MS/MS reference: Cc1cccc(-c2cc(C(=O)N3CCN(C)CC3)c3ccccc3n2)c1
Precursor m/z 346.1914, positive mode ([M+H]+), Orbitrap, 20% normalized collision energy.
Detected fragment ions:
246.091	38
303.149	6
346.191	100
